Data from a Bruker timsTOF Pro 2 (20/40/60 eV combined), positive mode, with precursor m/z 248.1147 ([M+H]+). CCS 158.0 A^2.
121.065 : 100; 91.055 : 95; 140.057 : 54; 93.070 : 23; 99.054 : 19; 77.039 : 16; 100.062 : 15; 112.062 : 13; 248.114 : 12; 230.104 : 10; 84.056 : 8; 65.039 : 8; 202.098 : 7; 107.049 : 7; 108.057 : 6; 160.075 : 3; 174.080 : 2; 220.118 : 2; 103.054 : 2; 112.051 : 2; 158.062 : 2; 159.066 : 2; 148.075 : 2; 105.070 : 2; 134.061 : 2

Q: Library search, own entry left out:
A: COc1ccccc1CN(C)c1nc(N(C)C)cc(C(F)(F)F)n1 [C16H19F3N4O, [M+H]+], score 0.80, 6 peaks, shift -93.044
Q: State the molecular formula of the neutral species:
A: C11H13N5O2
Q: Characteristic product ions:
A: 77.039 = phenyl
Q: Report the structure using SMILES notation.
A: Cc1ccc(OCC(=O)Nc2nnn(C)n2)cc1
